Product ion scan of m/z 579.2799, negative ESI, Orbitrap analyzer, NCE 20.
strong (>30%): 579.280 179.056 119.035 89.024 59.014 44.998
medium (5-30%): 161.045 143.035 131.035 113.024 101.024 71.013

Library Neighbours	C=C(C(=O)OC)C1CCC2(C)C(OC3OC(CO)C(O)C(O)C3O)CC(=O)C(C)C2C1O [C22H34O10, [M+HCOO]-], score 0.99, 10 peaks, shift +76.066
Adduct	[M+HCOO]-
Candidate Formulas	C20H48Cl2N8S2 (-0.6 ppm), C29H42O9 (-2.2 ppm), C27H42ClF3N2O3 (-3.6 ppm); 133 CHNOPSFCl formulas within 5 ppm
Formula	C29H42O9
Fragments	179.056 C6H11O6-, 119.035 C4H7O4-, 89.024 C3H5O3-, 59.014 C2H3O2-, 44.998 CHO2-
Diagnostic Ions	113.024 = hexuronic-acid or hexose ring fragment, 59.014 = acetate or sugar cross-ring ion
Class	Steroids and steroid derivatives / Steroidal glycosides
Groups	lactone; alcohol; glycoside; steroid-type tetracycle
Smiles	CC12CCC(OC3OC(CO)C(O)C(O)C3O)CC1=CCC1C2CCC2(C)C(C3=CC(=O)OC3)CCC12O
